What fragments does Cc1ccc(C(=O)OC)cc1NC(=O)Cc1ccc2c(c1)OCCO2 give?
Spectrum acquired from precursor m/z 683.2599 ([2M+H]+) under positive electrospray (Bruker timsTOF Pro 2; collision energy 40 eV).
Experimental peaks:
faint at m/z 312.121.
moderate at m/z 149.060, 166.087.
intense at m/z 310.108, 342.133.
